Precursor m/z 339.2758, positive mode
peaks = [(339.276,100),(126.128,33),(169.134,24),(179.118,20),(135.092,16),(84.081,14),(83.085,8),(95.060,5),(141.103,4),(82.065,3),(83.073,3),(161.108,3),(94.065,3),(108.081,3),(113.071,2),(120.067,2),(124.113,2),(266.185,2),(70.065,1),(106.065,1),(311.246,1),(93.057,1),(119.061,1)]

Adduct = [M+H]+
Formula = C18H34N4O2
Fragments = 179.118 C10H15N2O+; 169.134 C9H17N2O+; 126.128 C8H16N+
Diagnostic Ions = 84.081 = tetrahydropyridinium (piperidine type)
Smiles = CCN(CC)C1CCN(C(=O)C(=O)NC2CCN(C)CC2(C)C)C1
Instrument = Bruker timsTOF Pro 2
Collision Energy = 20/40/60 eV combined
Ccs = 188.2
